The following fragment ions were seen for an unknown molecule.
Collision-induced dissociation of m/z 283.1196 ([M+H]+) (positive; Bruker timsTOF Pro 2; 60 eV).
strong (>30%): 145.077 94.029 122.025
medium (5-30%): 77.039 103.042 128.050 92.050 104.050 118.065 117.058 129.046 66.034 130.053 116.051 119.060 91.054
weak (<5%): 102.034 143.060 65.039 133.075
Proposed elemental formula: C15H14N4O2
Which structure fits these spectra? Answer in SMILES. c1(O)ccc(C(=O)NCc2nc3ccccc3n2C)cn1
What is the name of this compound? 6-hydroxy-N-[(1-methyl-1H-1,3-benzodiazol-2-yl)methyl]pyridine-3-carboxamide
